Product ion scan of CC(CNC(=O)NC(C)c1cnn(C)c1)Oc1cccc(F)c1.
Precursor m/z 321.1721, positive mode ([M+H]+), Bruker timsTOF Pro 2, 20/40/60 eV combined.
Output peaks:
high: 109.077. mid: 83.061; 101.072; 152.082; 170.098. low: 321.173; 82.066.
Ion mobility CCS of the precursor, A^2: 170.7
